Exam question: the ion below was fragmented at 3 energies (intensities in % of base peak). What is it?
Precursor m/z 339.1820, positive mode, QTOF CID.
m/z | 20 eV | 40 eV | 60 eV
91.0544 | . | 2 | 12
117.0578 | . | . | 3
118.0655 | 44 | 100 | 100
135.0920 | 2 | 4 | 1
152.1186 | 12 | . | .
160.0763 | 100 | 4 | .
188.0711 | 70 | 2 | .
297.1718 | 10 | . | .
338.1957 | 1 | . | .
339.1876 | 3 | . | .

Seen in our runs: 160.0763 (C10H10NO+) tops the low-energy scan, 118.0655 (C8H8N+) tops the high-energy scan.
1. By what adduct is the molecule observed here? [M+H]+
2. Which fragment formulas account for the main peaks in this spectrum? 188.0711 C11H10NO2+, 160.0763 C10H10NO+, 152.1186 C8H14N3+, 118.0655 C8H8N+, 91.0544 C7H7+
3. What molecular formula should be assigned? C19H22N4O2
4. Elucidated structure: CC(=O)N1c2ccccc2CC1C(=O)N1CCCC1c1cnn(C)c1
